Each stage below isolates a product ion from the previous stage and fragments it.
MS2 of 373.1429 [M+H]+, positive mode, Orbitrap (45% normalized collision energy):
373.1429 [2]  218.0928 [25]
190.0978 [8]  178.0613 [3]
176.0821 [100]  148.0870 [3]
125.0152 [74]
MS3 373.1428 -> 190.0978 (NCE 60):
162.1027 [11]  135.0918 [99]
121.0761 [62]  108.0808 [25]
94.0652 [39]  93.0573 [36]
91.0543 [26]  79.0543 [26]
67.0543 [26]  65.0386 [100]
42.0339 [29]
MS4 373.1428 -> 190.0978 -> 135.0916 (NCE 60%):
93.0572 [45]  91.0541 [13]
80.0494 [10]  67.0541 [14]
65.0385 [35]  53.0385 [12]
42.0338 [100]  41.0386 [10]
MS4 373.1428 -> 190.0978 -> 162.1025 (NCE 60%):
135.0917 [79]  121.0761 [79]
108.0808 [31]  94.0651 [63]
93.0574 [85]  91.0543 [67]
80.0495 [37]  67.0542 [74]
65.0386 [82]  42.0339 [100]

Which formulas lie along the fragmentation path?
C19H22ClN4O2+ -(C9H10ClNO)-> C10H12N3O+ -(C2HNO)-> C8H11N2+
C19H22ClN4O2+ -(C9H10ClNO)-> C10H12N3O+ -(CO)-> C9H12N3+
{"formula": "C19H21ClN4O2", "smiles": "C(=O)(CCc1c(C)nc2cc(=O)[nH]n2c1C)N(C)Cc1ccc(Cl)cc1"}
